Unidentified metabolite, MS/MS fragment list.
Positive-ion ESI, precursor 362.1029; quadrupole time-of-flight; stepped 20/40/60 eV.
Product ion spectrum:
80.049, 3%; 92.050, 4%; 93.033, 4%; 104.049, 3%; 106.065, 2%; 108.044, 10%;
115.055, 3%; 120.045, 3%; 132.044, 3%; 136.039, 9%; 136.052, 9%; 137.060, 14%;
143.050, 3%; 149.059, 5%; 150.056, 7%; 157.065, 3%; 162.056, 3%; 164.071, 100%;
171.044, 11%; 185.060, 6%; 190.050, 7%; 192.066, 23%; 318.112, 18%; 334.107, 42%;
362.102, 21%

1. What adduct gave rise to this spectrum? [M+H-CH3OH]+
2. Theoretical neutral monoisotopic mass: 393.1212
3. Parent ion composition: C21H16NO5+
4. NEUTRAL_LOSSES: CO (carbon monoxide) to 334.107, CO2 (carbon dioxide) to 318.112
5. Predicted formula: C22H19NO6
6. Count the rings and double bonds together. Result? 14
7. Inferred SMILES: COC(=O)c1ccc2ccccc2c1OCC(=O)Nc1ccc2c(c1)OCCO2
